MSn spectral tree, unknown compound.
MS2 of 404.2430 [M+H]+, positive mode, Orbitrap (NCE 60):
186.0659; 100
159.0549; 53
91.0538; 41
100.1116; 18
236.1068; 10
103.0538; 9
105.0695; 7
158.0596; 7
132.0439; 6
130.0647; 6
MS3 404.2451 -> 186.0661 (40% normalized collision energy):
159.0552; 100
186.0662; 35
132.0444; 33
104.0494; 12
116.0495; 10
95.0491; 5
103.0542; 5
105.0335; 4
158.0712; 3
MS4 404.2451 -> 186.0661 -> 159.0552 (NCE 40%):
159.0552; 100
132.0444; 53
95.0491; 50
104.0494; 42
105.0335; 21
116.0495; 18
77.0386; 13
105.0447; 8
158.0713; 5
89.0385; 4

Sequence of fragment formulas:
C24H30N5O+ -(C14H22N2)-> C10H8N3O+ -(CHN)-> C9H7N2O+
What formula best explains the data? C24H29N5O. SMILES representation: CC1CCN(C(CNC(=O)c2ccccc2Cn2cncn2)c2ccccc2)CC1.
